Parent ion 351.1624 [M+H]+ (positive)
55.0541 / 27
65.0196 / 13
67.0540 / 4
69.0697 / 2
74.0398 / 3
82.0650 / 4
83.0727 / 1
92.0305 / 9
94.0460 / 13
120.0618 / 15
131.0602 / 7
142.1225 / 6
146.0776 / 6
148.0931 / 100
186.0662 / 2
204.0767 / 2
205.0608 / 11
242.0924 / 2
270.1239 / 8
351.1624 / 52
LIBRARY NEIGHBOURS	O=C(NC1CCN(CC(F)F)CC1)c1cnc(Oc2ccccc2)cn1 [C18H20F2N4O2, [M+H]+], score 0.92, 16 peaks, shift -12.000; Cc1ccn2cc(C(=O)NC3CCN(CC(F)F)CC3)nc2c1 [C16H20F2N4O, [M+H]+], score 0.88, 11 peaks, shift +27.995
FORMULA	C17H20F2N4O2
GROUPS	amide; tertiary amine; pyridine; piperidine
SMILES	Cc1cc(-c2nc(C(=O)NC3CCN(CC(F)F)CC3)co2)ccn1
NAME	N-[1-(2,2-difluoroethyl)piperidin-4-yl]-2-(2-methylpyridin-4-yl)-1,3-oxazole-4-carboxamide
INSTRUMENT	Orbitrap ID-X, MSn scans merged into one pseudo-MS2
COLLISION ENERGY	NCE 20/30/40/60 merged
